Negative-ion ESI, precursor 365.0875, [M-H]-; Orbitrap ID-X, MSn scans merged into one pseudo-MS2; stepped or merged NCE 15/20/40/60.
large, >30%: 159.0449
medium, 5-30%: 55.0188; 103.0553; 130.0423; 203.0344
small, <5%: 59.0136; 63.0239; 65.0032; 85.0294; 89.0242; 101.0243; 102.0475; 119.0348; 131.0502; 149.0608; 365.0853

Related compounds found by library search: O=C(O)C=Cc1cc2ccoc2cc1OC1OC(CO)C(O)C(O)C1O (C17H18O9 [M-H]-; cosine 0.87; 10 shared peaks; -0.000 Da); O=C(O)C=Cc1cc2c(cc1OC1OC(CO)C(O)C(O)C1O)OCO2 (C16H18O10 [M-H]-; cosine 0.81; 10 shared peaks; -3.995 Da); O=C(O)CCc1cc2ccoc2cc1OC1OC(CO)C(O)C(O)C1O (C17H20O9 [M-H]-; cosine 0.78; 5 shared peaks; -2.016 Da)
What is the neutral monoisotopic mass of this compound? 366.0951
Elemental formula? C17H18O9
What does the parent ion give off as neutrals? C6H10O5 (an anhydrohexose) to 203.0344
Any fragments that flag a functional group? 59.0136 = acetate or sugar cross-ring ion
What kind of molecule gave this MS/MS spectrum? Organooxygen compounds / Carbohydrates and carbohydrate conjugates
Q: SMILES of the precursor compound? O=C(O)C=Cc1ccc2occc2c1OC1OC(CO)C(O)C(O)C1O
